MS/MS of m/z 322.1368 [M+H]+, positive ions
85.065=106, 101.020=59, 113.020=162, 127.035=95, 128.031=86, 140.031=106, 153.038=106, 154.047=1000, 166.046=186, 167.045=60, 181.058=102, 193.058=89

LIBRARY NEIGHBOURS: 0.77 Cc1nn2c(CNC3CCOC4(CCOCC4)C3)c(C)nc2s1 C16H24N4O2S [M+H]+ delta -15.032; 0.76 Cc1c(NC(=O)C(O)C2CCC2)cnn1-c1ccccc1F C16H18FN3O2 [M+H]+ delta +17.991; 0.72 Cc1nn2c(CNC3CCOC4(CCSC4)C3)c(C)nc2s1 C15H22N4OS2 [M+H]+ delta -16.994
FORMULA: C16H17F2N3O2
PRECURSOR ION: C16H18F2N3O2+
FRAGMENTS: 193.058 C10H7F2N2+, 181.058 C9H7F2N2+, 113.020 C6H3F2+, 85.065 C5H9O+
SMILES: Cc1c(NC(=O)C2(C)CCOC2)cnn1-c1ccc(F)cc1F
INSTRUMENT: Bruker timsTOF Pro 2
COLLISION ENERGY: 60 eV
CCS: 174.8
